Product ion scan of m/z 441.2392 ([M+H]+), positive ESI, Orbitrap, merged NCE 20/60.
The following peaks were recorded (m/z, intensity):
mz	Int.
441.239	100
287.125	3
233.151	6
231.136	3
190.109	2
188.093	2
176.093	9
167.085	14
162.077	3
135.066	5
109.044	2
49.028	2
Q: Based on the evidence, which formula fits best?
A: C26H28N6O
Q: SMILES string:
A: Cc1nnc2ccc(N3CCCN(C(=O)CC(c4ccccc4)c4ccccc4)CC3)nn12
